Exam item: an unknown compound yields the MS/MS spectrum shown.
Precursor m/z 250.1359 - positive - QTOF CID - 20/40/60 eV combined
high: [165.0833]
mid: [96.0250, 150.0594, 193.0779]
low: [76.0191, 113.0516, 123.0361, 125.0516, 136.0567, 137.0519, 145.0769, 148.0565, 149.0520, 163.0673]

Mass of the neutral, [M+H]+ basis: 250.1359 - 1.0073 = 249.1286 Da
Of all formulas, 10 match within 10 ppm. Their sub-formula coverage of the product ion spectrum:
C13H16FN3O +3.5 ppm, 100%
C13H19N3S -5.4 ppm, 3%
C16H15N3 +8.1 ppm, 8%
C8H16F5N3 +8.8 ppm, 5%
C6H13F2N9 +9.7 ppm, 90%
Formula C13H16FN3O matches the most product ion signal (+3.5 ppm, 7 rings plus double bonds).
Top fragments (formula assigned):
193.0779 C10H10FN2O+, loss of C3H7N
165.0833 C9H10FN2+, loss of C4H7NO
150.0594 C8H7FN2+, loss of C5H10NO
123.0361 C6H4FN2+, loss of C7H13NO
96.0250 C5H3FN+, loss of C8H14N2O
So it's O=C(NC1CC1)C1CCCN1c1ncccc1F, which fits C13H16FN3O.
